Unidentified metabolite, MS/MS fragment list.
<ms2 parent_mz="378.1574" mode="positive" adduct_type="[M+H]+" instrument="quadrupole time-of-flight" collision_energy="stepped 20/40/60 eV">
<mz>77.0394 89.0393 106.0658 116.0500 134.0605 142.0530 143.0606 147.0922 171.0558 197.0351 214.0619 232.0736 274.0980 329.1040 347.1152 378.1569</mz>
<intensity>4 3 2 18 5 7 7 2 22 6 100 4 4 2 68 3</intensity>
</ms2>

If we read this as [M+H]+, the neutral should be 378.1574 - 1.0073 = 377.1501 Da.
Formula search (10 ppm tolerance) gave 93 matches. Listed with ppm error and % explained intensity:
C17H20FN5O4 +0.5 ppm, 68%
C18H24N3O4P -0.8 ppm, 71%
C20H19N5O3 +3.5 ppm, 95%
On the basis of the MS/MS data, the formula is C20H19N5O3 (+3.5 ppm; 14 rings and double bonds).
Observed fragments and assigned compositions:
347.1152 C19H15N4O3+, loss of methylamine (CH5N)
214.0619 C11H8N3O2+, loss of C9H12N2O
197.0351 C11H5N2O2+, loss of C9H15N3O
171.0558 C10H7N2O+, loss of C10H13N3O2
143.0606 C9H7N2+, loss of C11H13N3O3
142.0530 C9H6N2+, loss of C11H14N3O3
134.0605 C8H8NO+, loss of C12H12N4O2
116.0500 C8H6N+, loss of C12H14N4O3
77.0394 C6H5+, loss of C14H15N5O3; phenyl
Observed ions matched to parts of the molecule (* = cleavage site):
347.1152 *C(=O)c1ccc(C)c(NC(=O)c2cc(C(N)=O)n(-c3ccccc3)n2)c1
214.0619 *C(=O)c1cc(C(N)=O)n(-c2ccccc2)n1
197.0351 *C(=O)c1cc(C(*)=O)n(-c2ccccc2)n1
143.0606 *c1cc(*)n(-c2ccccc2)n1
Solution: N3-[2-methyl-5-(methylcarbamoyl)phenyl]-1-phenyl-1H-pyrazole-3,5-dicarboxamide (C20H19N5O3), SMILES CNC(=O)c1ccc(C)c(NC(=O)c2cc(C(N)=O)n(-c3ccccc3)n2)c1.
